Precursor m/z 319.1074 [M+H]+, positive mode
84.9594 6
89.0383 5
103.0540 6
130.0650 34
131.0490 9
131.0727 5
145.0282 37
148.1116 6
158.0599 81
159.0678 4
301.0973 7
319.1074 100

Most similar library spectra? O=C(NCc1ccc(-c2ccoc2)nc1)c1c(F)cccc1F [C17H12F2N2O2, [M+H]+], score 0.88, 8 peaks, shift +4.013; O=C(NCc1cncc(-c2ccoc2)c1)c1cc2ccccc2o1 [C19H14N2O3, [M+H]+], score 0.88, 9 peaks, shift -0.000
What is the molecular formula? C19H14N2O3
Structure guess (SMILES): O=C(NCc1ccc(-c2ccco2)nc1)c1cc2ccccc2o1
Which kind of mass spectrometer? Orbitrap ID-X
Energy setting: merged NCE 20/45/60
